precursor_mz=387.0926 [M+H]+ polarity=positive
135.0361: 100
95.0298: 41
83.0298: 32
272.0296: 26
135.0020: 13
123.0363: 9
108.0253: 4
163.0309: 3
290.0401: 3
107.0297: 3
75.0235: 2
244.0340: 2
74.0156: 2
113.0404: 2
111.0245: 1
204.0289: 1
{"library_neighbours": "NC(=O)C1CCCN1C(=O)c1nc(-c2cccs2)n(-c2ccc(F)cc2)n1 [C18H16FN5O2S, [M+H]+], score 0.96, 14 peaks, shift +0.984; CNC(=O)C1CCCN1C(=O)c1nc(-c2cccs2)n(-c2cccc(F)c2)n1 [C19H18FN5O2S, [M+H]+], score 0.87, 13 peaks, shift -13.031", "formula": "C18H15FN4O3S", "fragments": "272.0296 C13H7FN3OS+, 95.0298 C6H4F+", "groups": "carboxylic acid, amide, benzene ring, pyrrolidine, thiophene, aryl fluoride", "smiles": "O=C(O)C1CCCN1C(=O)c1nc(-c2cccs2)n(-c2ccc(F)cc2)n1", "instrument": "Bruker timsTOF Pro 2", "collision_energy": "60 eV", "ccs": "188.7"}
